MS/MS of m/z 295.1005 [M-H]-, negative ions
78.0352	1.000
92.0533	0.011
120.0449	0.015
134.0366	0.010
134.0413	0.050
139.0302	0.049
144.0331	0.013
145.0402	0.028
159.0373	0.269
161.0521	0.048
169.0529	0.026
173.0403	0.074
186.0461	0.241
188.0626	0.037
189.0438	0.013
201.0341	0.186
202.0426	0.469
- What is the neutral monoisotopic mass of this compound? 296.1073
- What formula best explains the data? C16H13FN4O
- Assign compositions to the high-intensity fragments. 202.0426 C10H5FN3O-, 159.0373 C9H4FN2-, 78.0352 C5H4N-
- Proposed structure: Cn1cnc(-c2ccc(F)cc2)c1NC(=O)c1cccnc1
- Which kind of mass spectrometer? Bruker timsTOF Pro 2
- Which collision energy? 60 eV
- CCS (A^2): 168.2
